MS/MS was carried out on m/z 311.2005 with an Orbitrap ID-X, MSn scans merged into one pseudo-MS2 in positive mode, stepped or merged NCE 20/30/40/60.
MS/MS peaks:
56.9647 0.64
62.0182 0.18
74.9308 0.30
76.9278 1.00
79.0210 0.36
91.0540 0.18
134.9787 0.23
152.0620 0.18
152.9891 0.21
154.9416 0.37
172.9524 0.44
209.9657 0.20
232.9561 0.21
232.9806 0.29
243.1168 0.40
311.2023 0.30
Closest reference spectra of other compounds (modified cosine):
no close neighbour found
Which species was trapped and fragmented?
[M+H]+
Which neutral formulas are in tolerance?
C21H26O2 (-0.2 ppm), C12H28FN4O2P (-0.5 ppm), C15H32Cl2N2 (-3.3 ppm), C18H27FO3 (-3.9 ppm); 12 CHNOPSFCl formulas within 5 ppm
Chemical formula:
C21H26O2
Ion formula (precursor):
C21H27O2+
What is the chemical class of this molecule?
Steroids and steroid derivatives / Estrane steroids
What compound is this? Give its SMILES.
C#CC1(O)C=CC2C3CCC4=CC(=O)CCC4C3CCC21CC
Title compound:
Gestodene
